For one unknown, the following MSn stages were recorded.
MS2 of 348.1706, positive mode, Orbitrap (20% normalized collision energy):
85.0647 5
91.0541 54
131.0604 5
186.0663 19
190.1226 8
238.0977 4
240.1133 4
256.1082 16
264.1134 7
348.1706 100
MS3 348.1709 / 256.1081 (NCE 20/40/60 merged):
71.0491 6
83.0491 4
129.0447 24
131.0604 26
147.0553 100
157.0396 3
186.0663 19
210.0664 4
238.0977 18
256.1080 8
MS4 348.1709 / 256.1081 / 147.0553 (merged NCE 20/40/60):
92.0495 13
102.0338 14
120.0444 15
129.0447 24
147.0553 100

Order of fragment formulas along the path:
C21H22N3O2+, minus C7H8 gives C14H14N3O2+
{"adduct": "[M+H]+", "formula": "C21H21N3O2", "smiles": "O=C(c1nccc2cccnc12)N(Cc1ccccc1)CC1CCCO1"}
